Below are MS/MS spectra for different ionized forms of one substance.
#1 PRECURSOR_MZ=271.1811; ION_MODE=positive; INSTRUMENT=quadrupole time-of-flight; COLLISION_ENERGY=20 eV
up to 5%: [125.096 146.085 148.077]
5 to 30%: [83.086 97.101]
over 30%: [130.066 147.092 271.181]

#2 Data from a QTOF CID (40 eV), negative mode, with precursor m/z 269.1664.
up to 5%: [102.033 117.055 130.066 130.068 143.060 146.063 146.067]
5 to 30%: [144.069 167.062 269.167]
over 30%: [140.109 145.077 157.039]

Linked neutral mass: 270.1738 from 271.1811 as [M+H]+, 270.1737 from 269.1664 as [M-H]-
Q: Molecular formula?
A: C17H22N2O
Q: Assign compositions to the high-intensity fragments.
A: from the [M-H]- precursor, 167.062 C11H7N2-, 157.039 C9H5N2O-, 145.077 C9H9N2-, 144.069 C9H8N2-, 140.109 C8H14NO-
Q: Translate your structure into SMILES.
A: Cc1[nH]c2ccccc2c1NC(=O)CC1(C)CCCC1
